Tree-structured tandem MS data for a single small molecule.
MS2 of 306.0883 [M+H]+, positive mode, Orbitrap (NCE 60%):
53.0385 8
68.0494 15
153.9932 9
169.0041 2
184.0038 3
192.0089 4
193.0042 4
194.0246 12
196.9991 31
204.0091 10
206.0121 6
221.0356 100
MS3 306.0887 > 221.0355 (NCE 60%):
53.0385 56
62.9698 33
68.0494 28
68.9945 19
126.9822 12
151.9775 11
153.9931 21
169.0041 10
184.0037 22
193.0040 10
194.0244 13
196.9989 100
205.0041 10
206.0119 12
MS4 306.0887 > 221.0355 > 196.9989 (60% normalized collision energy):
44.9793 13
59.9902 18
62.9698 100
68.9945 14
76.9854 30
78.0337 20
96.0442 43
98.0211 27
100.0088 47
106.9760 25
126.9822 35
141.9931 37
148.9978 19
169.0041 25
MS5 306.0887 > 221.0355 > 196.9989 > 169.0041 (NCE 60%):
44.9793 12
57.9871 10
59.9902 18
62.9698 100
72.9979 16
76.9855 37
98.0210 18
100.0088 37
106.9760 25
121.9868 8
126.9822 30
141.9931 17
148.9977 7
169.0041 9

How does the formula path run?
C12H15F3N3OS+ -(C4H7NO)-> C8H8F3N2S+ -(FH5)-> C8H3F2N2S+
Proposed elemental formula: C12H14F3N3OS
Deduced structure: O=C(NC1CC1)C1CCCN1c1ncc(C(F)(F)F)s1
